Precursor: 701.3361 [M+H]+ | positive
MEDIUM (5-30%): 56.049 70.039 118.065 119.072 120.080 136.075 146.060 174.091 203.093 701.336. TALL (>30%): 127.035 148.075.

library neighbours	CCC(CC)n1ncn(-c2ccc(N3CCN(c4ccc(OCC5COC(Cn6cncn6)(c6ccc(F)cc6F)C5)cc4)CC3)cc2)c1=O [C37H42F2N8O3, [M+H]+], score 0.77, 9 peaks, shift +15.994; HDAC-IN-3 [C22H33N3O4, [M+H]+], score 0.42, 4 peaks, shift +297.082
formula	C37H42F2N8O4
precursor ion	C37H43F2N8O4+
fragments	203.093 C10H11N4O+; 148.075 C9H10NO+; 127.035 C7H5F2+
class	Diazinanes / Piperazines
smiles	CCC(C(C)O)n1ncn(-c2ccc(N3CCN(c4ccc(OCC5COC(Cn6cncn6)(c6ccc(F)cc6F)C5)cc4)CC3)cc2)c1=O
name	Posaconazole
instrument	Orbitrap ID-X
collision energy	merged NCE 15/20/60
